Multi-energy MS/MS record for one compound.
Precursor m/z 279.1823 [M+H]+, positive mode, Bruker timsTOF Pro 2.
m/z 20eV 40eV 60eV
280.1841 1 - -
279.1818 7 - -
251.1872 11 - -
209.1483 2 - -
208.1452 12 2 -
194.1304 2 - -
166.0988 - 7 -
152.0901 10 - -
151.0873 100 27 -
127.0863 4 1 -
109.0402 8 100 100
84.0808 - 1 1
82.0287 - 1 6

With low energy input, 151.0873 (C8H11N2O+) is the prominent product ion; with high energy input, 109.0402 (C5H5N2O+) is.
Fragments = 251.1872 C13H23N4O+, 208.1452 C11H18N3O+, 151.0873 C8H11N2O+, 109.0402 C5H5N2O+
Formula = C14H22N4O2
Smiles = C1CCN(C(=O)c2cnn(C(C)C)c2C)C(C)C(=O)N1
